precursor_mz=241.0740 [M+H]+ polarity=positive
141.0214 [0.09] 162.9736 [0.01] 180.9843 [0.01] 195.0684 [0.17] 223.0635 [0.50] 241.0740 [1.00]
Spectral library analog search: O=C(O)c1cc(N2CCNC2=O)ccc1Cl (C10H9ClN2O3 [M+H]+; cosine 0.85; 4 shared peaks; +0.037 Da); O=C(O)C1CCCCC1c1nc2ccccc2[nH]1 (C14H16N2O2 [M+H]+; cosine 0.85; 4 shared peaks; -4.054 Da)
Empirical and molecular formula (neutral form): C11H13ClN2O2
Fragmentation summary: 223.0635 C11H12ClN2O+; 195.0684 C10H12ClN2+; 141.0214 C6H6ClN2+
SMILES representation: O=C(O)C1CCN(c2ccc(Cl)cn2)CC1
MS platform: Orbitrap ID-X
Collision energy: NCE 20
